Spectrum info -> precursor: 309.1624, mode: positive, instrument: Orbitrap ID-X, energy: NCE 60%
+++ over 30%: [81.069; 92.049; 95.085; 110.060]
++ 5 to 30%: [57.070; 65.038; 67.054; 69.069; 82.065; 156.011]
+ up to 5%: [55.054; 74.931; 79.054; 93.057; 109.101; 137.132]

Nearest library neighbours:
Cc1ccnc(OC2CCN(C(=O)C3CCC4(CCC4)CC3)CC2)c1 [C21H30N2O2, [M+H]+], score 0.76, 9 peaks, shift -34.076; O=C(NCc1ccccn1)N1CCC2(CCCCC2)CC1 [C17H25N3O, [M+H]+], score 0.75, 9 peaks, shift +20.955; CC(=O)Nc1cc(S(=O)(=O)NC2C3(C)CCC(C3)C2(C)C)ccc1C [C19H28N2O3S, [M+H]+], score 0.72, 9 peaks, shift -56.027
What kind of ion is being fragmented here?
[M+H]+
Neutral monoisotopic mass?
308.1558
MolecularFormula:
C16H24N2O2S
Predicted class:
Benzenesulfonamides
Predicted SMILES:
CC1(C)CC2CC(C)(CN2S(=O)(=O)c2cccc(N)c2)C1
